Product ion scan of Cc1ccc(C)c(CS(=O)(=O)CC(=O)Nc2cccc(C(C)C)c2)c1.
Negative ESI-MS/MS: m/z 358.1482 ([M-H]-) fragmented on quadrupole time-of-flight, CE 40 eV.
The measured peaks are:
mass_to_charge: [223.0431,174.0926,134.0979,103.9571,78.9865,63.9635]
y: [0.05,0.33,0.07,0.13,1.00,0.23]
ann: ["C11H11O3S-","C11H12NO-","C9H12N-","C2O3S-","CH3O2S-","O2S-"]
Collision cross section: 183.1
